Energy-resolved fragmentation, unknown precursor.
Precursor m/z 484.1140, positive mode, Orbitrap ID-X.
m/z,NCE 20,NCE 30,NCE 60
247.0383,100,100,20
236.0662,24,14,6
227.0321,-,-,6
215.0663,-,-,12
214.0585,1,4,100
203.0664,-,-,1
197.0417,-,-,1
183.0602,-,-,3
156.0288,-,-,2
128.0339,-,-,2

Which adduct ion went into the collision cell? [M+H]+. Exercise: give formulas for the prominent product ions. 247.0383 C14H9F2S+. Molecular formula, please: C24H19F2N3O4S. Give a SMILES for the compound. O=C1c2c(O)c(=O)ccn2N(C2c3ccccc3SCc3c2ccc(F)c3F)C2COCCN12. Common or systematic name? Baloxavir.
